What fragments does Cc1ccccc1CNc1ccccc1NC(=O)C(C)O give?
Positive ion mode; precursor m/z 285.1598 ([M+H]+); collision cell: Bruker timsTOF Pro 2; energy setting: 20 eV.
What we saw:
# TALL
105.070 [C8H9+]
# MEDIUM
213.139 [C14H17N2+] 249.139 [C17H17N2+] 285.160 [C17H21N2O2+]
# SHORT
121.076 [C7H9N2+] 193.098 [C10H13N2O2+]
Collision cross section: 164.6
